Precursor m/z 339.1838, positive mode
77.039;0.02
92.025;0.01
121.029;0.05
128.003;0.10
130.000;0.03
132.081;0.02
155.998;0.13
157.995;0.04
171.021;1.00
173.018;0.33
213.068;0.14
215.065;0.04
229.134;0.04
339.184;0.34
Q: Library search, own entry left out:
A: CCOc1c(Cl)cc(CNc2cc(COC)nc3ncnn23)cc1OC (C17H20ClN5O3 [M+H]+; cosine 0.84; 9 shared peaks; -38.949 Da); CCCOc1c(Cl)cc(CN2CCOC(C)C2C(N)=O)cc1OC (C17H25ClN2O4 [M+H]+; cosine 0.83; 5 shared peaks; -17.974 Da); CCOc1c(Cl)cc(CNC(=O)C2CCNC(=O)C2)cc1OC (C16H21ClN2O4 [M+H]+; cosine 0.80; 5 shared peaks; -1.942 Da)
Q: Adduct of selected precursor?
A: [M+H]+
Q: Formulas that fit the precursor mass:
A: C18H27ClN2O2 (+1.2 ppm), C16H26N4O2S (-3.3 ppm), C11H23F5N4O2 (+7.1 ppm), C9H20F2N10O2 (+7.8 ppm), C21H23FN2O (-8.6 ppm); 37 CHNOPSFCl formulas within 10 ppm
Q: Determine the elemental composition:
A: C18H27ClN2O2
Q: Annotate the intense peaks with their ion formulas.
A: 213.068 C11H14ClO2+; 171.021 C8H8ClO2+; 155.998 C7H5ClO2+; 128.003 C6H5ClO+; 121.029 C7H5O2+
Q: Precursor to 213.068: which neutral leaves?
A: C7H14N2
Q: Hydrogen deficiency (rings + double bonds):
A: 6
Q: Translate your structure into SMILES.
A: CCCOc1c(Cl)cc(CN2CC3CCC(N)C3C2)cc1OC
Q: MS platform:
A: Bruker timsTOF Pro 2
Q: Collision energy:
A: 20/40/60 eV combined
Q: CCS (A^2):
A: 186.2
